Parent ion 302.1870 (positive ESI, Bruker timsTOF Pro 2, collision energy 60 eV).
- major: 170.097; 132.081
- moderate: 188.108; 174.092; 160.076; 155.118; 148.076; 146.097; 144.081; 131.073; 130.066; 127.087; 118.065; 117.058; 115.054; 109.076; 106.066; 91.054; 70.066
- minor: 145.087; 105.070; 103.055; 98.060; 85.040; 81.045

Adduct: [M+H]+
Candidate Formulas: C12H26F3N3S (-0.8 ppm), C17H23N3O2 (+2.3 ppm), C11H25F2N3O4 (-5.3 ppm), C10H20FN9O (+7.4 ppm), C12H21F2N7 (-9.7 ppm); 15 CHNOPSFCl formulas within 10 ppm
Formula: C17H23N3O2
Fragments: 174.092 C11H12NO+, 170.097 C12H12N+, 132.081 C9H10N+, 131.073 C9H9N+, 130.066 C9H8N+, 118.065 C8H8N+, 117.058 C8H7N+, 109.076 C6H9N2+
Diagnostic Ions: 91.054 = benzyl/tropylium, 70.066 = pyrrolinium (proline/pyrrolidine immonium)
Smiles: C(CCC(=O)N1CCC(N)C1)N1C(=O)CCc2ccccc21
